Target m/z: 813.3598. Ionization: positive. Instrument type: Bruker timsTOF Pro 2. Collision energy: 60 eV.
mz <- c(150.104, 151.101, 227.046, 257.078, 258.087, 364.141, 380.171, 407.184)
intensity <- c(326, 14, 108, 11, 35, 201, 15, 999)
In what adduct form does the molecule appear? [2M+H]+. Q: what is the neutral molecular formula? C21H22N6O3. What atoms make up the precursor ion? C42H45N12O6+. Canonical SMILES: Cc1noc2nc(-c3ccco3)cc(C(=O)N(C)Cc3nnc4n3CCCCC4)c12.
